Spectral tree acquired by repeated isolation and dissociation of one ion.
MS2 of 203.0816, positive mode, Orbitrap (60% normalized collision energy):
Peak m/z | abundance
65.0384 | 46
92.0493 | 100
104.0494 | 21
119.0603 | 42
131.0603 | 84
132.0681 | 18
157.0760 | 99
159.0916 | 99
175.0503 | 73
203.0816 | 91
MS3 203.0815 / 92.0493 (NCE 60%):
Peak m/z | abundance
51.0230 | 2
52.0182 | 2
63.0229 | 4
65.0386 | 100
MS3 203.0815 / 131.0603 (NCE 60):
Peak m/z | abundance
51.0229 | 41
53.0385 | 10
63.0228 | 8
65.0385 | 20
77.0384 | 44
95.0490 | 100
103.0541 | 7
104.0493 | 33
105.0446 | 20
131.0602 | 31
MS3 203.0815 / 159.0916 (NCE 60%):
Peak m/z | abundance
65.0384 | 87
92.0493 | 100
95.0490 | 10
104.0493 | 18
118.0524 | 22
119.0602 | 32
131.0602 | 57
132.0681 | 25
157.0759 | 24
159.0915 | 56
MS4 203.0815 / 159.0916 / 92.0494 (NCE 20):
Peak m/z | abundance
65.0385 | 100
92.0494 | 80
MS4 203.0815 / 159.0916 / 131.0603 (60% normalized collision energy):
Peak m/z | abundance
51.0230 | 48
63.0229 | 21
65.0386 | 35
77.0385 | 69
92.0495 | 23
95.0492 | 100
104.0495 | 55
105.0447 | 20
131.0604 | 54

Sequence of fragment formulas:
C11H11N2O2+, minus C3H4O2 gives C8H7N2+
C11H11N2O2+, minus CO2 gives C10H11N2+, minus C2H4 gives C8H7N2+
ADDUCT: [M+H]+
FORMULA: C11H10N2O2
SMILES: O=C(O)c1ccc2nc3n(c2c1)CCC3
